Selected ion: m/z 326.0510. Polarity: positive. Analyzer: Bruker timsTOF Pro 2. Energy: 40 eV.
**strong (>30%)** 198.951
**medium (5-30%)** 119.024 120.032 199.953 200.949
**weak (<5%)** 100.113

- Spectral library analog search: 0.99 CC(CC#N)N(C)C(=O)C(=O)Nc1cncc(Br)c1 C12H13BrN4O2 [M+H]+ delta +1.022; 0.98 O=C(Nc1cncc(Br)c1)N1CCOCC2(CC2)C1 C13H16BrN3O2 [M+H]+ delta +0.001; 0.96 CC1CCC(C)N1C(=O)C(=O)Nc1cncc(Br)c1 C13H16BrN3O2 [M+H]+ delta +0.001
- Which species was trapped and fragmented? [M+H]+
- What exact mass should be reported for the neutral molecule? 325.0426
- MolecularFormula: C13H16BrN3O2
- Annotate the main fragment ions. 198.951 C6H4BrN2O+; 120.032 C6H4N2O+; 119.024 C6H3N2O+
- Resolved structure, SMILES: C=C(C)CN(CC)C(=O)C(=O)Nc1cncc(Br)c1
